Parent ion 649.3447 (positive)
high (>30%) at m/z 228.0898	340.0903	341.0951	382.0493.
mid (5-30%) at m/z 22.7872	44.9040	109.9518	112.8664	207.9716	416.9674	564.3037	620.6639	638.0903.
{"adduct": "[2M+H]+", "neutral_mass": "324.1685", "formula": "C16H24N2O5", "precursor_ion": "C32H49N4O10+", "groups": "carboxylic acid; amide; lactam; morpholine", "smiles": "O=C(O)CC1CN(C(=O)C2CC(=O)N(C3CCCC3)C2)CCO1", "instrument": "Bruker timsTOF Pro 2", "collision_energy": "40 eV", "ccs": "243.4"}
